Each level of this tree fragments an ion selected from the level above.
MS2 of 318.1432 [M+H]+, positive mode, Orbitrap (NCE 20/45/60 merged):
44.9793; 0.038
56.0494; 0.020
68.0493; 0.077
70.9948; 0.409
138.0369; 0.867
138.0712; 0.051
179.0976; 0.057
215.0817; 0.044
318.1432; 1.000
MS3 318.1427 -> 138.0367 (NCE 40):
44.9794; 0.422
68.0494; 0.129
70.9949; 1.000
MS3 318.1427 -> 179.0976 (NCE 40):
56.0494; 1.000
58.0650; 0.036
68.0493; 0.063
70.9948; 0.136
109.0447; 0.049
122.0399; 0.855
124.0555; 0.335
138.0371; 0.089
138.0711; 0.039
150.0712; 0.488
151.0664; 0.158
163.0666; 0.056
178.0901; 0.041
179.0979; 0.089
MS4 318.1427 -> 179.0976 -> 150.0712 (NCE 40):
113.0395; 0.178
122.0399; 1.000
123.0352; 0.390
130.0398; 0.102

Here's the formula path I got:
C17H21FN3S+ -(C10H13FN2)-> C7H8NS+
C17H21FN3S+ -(C7H9NS)-> C10H12FN2+ -(CH3N)-> C9H9FN+
1. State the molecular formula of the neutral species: C17H20FN3S
2. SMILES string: Fc1ccccc1N1CCN(Cc2csc(C3CC3)n2)CC1
